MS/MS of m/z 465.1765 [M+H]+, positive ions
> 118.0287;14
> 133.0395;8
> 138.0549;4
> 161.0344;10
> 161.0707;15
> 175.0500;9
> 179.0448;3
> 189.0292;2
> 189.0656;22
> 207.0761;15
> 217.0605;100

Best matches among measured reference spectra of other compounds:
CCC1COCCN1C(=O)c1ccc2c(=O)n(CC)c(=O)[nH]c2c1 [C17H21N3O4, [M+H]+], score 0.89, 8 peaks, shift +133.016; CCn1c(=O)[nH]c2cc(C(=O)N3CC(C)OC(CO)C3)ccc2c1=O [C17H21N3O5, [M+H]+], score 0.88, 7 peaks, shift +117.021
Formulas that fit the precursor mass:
C24H24N4O6 (-0.8 ppm), C13H26F2N6O10 (+3.0 ppm), C15H33ClN4O8S (-3.3 ppm), C29H30Cl2O (+4.0 ppm); 135 CHNOPSFCl formulas within 5 ppm
Based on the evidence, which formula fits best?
C24H24N4O6
Give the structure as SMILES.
CCn1c(=O)[nH]c2cc(C(=O)N3CCC(C(=O)Nc4ccc5c(c4)OCO5)CC3)ccc2c1=O
Which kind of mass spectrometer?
Orbitrap ID-X
Energy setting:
NCE 60
